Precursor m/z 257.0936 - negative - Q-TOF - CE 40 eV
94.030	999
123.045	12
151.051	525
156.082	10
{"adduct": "[M-H]-", "candidate_formulas": "C14H14N2O3 (+1.7 ppm), C9H17F3N2OS (-1.9 ppm), C12H16F2N2S (+2.5 ppm), C11H15FN2O4 (-2.7 ppm), C14H17ClF2 (+8.5 ppm); 25 CHNOPSFCl formulas within 10 ppm", "formula": "C14H14N2O3", "smiles": "CNC(=O)c1cc(Oc2cccc(O)c2C)ccn1"}
